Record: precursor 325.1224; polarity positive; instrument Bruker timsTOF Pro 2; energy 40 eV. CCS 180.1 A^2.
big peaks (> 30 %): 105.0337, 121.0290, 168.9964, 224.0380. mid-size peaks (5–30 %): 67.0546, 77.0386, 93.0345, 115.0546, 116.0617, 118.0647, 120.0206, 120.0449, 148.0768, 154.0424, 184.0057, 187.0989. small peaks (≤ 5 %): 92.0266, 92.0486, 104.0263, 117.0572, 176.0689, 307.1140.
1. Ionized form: [M+H]+
2. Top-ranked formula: C15H20N2O4S
3. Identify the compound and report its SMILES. C=CCNS(=O)(=O)c1cccc(C(=O)NC2CCCOC2)c1
